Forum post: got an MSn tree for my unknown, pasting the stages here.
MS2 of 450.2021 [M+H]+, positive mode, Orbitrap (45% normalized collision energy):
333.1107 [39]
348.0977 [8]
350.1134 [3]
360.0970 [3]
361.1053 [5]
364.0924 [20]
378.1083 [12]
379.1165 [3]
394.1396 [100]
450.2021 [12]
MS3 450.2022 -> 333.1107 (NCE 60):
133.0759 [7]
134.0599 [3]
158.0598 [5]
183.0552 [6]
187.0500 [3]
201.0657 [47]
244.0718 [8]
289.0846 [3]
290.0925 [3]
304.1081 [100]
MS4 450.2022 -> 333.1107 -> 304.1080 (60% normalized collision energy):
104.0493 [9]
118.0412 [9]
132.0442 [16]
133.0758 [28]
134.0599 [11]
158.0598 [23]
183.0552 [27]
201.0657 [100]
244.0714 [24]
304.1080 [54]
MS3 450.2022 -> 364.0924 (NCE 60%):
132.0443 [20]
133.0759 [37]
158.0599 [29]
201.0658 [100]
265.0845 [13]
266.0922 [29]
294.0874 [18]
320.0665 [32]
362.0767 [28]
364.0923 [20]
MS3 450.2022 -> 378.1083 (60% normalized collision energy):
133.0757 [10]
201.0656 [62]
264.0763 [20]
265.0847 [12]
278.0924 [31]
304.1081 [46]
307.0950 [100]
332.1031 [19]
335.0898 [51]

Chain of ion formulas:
C25H28N3O5+ -(C5H12)-> C20H16N3O5+
1. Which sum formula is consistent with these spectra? C25H27N3O5
2. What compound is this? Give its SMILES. CCCCn1c(-c2cc(OC)c(OC)c(OC)c2)nc2c(c(=O)c3ccccc3n2C)c1=O
